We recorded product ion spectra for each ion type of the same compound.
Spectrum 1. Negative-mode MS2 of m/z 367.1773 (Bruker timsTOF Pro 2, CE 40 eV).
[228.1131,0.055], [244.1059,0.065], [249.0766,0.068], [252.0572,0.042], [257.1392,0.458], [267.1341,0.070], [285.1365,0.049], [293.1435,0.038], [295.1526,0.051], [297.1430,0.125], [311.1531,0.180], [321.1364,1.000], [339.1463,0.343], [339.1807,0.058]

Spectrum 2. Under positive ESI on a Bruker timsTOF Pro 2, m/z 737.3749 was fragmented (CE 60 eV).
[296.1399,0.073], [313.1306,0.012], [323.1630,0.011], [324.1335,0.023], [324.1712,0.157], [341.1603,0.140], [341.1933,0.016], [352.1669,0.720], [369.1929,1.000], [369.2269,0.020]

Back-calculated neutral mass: 368.1846 from 367.1773 as [M-H]-; 368.1838 from 737.3749 as [2M+H]+.
FORMULA: C20H24N4O3
FRAGMENTS: from the [M-H]- precursor, 339.1463 C18H19N4O3-; 321.1364 C18H17N4O2-; 311.1531 C17H19N4O2-; 257.1392 C14H17N4O-; 249.0766 C14H9N4O-
SMILES: NC(=O)c1ccc(NC(=O)c2coc(C3CCC3)n2)cc1N1CCCCC1
